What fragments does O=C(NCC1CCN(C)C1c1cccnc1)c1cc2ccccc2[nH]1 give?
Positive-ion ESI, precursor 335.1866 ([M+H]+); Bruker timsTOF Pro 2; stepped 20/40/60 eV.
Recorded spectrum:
80.050=8 [C5H6N+]
89.039=20 [C7H5+]
96.082=30 [C6H10N+]
116.050=23 [C8H6N+]
118.066=8 [C8H8N+]
120.081=37 [C8H10N+]
130.066=14 [C9H8N+]
132.081=11 [C9H10N+]
144.045=94 [C9H6NO+]
161.108=6 [C10H13N2+]
163.124=29 [C10H15N2+]
173.108=4 [C11H13N2+]
175.124=11 [C11H15N2+]
192.150=10 [C11H18N3+]
218.129=5 [C12H16N3O+]
335.188=100 [C20H23N4O+]
CCS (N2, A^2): 188.0
